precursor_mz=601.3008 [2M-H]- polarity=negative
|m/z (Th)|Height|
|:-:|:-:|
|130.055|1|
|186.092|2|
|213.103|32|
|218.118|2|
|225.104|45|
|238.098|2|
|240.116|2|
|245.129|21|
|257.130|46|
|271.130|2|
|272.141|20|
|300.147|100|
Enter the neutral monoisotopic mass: 301.1539
Which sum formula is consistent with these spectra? C15H19N5O2
Assigned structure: COCCC1(C(=O)Nc2ccc(Cc3nnn[nH]3)cc2)CC1
Instrument: Bruker timsTOF Pro 2
Collision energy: 60 eV
Collision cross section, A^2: 234.7
